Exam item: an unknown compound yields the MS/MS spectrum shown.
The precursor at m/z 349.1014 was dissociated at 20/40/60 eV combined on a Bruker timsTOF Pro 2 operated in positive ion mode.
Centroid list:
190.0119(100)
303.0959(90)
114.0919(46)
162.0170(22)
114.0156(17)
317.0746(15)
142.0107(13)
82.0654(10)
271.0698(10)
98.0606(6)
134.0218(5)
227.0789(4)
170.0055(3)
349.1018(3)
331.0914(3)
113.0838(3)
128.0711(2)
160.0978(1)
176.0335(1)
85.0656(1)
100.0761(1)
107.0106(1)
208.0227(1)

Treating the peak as [M+H]+ leaves a neutral of 349.1014 - 1.0073 = 348.0941 Da.
With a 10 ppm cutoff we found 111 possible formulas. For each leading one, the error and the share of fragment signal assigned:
C9H21FN4O5S2 +1.1 ppm, 95%
C10H21ClN2O9 +1.6 ppm, 72%
C14H15F3N2O5 +2.3 ppm, 98%
C12H12N8O5 +3.0 ppm, 83%
C10H20ClF2N4O3P +3.3 ppm, 85%
The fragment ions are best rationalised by C14H15F3N2O5 (delta +2.3 ppm, RDBE 7).
Proposed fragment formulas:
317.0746 C13H12F3N2O4+, loss of methanol (CH4O)
303.0959 C13H14F3N2O3+, loss of formic acid (or H2O + CO) (CH2O2)
190.0119 C7H3F3NO2+, loss of C7H13NO3
162.0170 C6H3F3NO+, loss of C8H13NO4
114.0919 C6H12NO+, loss of C8H4F3NO4
Fragment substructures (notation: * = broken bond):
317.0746 *CC1(C(=O)O)CCCN1C(=O)c1ccc(C(F)(F)F)[nH]c1=O
303.0959 *C1(COC)CCCN1C(=O)c1ccc(C(F)(F)F)[nH]c1=O
190.0119 *C(=O)c1ccc(C(F)(F)F)[nH]c1=O
162.0170 *c1ccc(C(F)(F)F)[nH]c1=O
The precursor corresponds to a C14H15F3N2O5 species with structure COCC1(C(=O)O)CCCN1C(=O)c1ccc(C(F)(F)F)[nH]c1=O.
